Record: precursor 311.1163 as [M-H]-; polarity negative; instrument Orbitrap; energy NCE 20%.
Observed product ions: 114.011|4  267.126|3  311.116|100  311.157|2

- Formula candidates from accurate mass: C10H22Cl2N6O (+1.2 ppm), C15H21ClN2O3 (-1.6 ppm), C16H16N4O3 (+4.3 ppm); 21 CHNOPSFCl formulas within 5 ppm
- Anyone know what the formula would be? C15H21ClN2O3
- Formula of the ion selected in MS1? C15H20ClN2O3-
- Annotate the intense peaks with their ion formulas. 267.126 C14H20ClN2O-, 114.011 C5H5ClN-
- Total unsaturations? 6
- Functional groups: carboxylic acid; amide; piperidine; aryl chloride
- Candidate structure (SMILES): Cn1cc(Cl)cc1C(=O)N1CCCC(C(C)(C)C(=O)O)C1
